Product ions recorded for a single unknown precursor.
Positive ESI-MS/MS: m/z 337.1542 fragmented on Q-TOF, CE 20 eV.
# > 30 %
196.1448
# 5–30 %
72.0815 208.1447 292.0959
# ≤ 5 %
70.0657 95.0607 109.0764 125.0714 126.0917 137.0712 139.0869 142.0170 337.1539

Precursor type [M+H]+; M(neutral) = 337.1542 - 1.0073 = 336.1469 Da.
Accurate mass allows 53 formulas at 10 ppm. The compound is C15H21ClN6O (+1.1 ppm, 8 rings plus double bonds).
Explained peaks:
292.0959 C13H15ClN5O+, loss of dimethylamine or ethylamine (C2H7N)
208.1447 C11H18N3O+, loss of C4H4ClN3
196.1448 C10H18N3O+, loss of C5H4ClN3
142.0170 C5H5ClN3+, loss of C10H17N3O
109.0764 C6H9N2+, loss of C9H13ClN4O
72.0815 C4H10N+, loss of C11H12ClN5O
What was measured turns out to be CCN1CCOC(CNc2ncc(Cl)cn2)C1c1cnn(C)c1, i.e. C15H21ClN6O.
